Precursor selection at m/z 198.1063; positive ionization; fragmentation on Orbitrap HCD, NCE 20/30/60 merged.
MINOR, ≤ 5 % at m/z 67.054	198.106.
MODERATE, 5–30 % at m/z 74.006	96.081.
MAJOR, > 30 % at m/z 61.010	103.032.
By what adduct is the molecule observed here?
[M+H]+
Give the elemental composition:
C9H15N3S
Parent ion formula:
C9H16N3S+
Structural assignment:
C#CC(C)(C)N1CN=C(SC)NC1
